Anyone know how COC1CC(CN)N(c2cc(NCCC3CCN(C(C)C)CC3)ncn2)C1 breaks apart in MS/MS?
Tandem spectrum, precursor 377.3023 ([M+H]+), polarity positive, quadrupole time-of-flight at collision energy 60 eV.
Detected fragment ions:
112.113   999 | 135.068   219 | 149.083   132 | 154.159   535 | 175.099   119 | 180.114   169 | 187.098   84 | 191.106   163 | 207.124   336 | 219.124   92 | 220.134   196 | 233.141   156 | 261.171   250 | 276.182   109 | 301.203   96 | 304.214   189
Collision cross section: 206.4
